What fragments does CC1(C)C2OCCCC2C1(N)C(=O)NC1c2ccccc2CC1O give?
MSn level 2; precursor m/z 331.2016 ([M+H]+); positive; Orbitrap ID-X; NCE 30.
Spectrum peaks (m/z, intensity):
BIG PEAKS, above 30% of base peak: m/z 133.0648 [C9H9O+]	154.1226 [C9H16NO+]	182.1176 [C10H16NO2+]
MID-SIZE PEAKS, 5-30%: m/z 70.0651 [C4H8N+]	112.0757 [C6H10NO+]	137.0961 [C9H13O+]	150.0914 [C9H12NO+]	181.1336 [C10H17N2O+]
